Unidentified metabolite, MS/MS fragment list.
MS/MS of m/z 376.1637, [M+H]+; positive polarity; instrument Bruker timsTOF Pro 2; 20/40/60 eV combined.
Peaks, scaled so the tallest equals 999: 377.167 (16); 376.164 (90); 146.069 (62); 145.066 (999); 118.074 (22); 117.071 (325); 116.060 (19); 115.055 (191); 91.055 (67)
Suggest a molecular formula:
C20H20F3N3O
Contained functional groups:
amide, aniline nitrogen, benzene ring, pyridine, piperazine, trifluoromethyl
What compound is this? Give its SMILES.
O=C(c1cccc2c1CCC2)N1CCN(c2ccc(C(F)(F)F)cn2)CC1
Identify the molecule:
1-(2,3-dihydro-1H-indene-4-carbonyl)-4-[5-(trifluoromethyl)pyridin-2-yl]piperazine
